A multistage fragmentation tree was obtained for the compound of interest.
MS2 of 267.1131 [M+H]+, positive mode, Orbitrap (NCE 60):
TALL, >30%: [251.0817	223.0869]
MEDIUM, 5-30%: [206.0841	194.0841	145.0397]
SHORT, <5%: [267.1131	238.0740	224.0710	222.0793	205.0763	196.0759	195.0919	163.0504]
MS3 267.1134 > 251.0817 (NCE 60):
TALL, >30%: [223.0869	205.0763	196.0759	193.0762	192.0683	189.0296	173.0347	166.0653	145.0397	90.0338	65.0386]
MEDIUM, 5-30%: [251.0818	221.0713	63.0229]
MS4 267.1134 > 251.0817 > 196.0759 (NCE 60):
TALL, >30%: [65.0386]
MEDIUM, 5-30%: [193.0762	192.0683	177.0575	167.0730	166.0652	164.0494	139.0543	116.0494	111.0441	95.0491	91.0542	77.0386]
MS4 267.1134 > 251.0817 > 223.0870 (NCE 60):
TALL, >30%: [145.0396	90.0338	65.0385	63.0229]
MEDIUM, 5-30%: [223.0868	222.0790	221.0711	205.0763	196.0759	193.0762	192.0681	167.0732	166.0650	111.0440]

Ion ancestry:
C16H15N2O2+ -(CH4)-> C15H11N2O2+ -(C2HNO)-> C13H10NO+
C16H15N2O2+ -(CH4)-> C15H11N2O2+ -(CO)-> C14H11N2O+
Which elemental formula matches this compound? C16H14N2O2. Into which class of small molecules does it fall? Organoheterocyclic compounds > Diazanaphthalenes > Benzodiazines. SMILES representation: c12cc(OC)c(OC)cc1nc(-c1ccccc1)cn2.
